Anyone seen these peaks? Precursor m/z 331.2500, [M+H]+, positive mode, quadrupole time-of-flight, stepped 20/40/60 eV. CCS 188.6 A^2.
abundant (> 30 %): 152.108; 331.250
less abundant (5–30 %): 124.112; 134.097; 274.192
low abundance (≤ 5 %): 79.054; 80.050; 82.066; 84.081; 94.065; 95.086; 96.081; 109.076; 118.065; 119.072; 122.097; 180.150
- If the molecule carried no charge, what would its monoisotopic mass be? 330.2420
- Calculated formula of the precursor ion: C19H31N4O+
- What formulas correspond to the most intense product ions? 274.192 C16H24N3O+, 152.108 C9H14NO+, 134.097 C9H12N+, 124.112 C8H14N+, 96.081 C6H10N+
- Fragment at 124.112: C8H14N+
- If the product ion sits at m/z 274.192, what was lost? C3H7N
- Motif-indicating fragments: 84.081 = tetrahydropyridinium (piperidine type)
- Neutral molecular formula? C19H30N4O
- From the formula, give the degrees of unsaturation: 7
- What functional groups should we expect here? amide; tertiary amine; piperidine; pyrazole
- What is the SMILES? CCn1cc(C2CCN(C(=O)C3CCN(C4CC4)CC3)CC2)cn1
